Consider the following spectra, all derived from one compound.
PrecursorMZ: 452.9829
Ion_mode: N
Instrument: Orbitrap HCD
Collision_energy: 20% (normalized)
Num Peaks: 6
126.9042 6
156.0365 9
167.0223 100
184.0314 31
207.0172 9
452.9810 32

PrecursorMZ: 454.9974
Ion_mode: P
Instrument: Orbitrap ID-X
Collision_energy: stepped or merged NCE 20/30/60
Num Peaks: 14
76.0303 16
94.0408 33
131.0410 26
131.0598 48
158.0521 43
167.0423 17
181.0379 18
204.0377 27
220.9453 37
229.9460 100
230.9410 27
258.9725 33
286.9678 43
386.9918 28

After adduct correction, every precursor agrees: 453.9902 from 452.9829 as [M-H]-, 453.9901 from 454.9974 as [M+H]+.
{"formula": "C14H11F4IN4O", "fragments": "from the [M-H]- precursor, 167.0223 C5H3F4N2-; 156.0365 C6H4F2N3-; 126.9042 I-", "smiles": "O=C(Cn1nc(C(F)F)cc1C(F)F)NN=Cc1cccc(I)c1", "name": "2-[3,5-bis(difluoromethyl)-1H-pyrazol-1-yl]-N'-(3-iodobenzylidene)acetohydrazide"}
